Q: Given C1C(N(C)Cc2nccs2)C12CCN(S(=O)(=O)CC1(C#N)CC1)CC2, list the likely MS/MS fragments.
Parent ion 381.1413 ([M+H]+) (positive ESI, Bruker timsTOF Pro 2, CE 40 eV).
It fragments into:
298.1408:9 296.1432:100 189.1388:10 187.1240:7 177.0484:9 152.1310:9 151.1232:9 137.1107:8 136.1126:27 124.1124:19 123.1048:12 122.0965:8 110.0964:27 109.0858:20 108.0810:28 98.0061:46 96.0806:8 94.0652:7 93.0701:7 80.0495:7
Ion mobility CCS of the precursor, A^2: 184.9
